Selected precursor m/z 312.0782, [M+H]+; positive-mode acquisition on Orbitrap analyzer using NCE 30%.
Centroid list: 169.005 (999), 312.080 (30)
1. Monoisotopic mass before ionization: 311.0713
2. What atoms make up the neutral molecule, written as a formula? C18H14ClNO2
3. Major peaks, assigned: 169.005 C8H6ClO2+
4. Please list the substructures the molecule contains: amide, methoxy, benzene ring, aryl chloride
5. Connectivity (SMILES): COc1ccc(Cl)cc1C(=O)Nc1ccc2ccccc2c1
